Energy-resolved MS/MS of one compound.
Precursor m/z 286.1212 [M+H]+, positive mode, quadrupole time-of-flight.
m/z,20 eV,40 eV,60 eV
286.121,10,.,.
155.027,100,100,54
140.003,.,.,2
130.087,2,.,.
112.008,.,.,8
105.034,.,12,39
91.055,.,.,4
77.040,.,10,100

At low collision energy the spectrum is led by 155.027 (C8H8ClO+); at high energy, 77.040 (C6H5+) takes over.
Formula: C14H20ClNO3. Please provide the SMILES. COc1ccc(CN2CC(OC)CC2CO)cc1Cl.
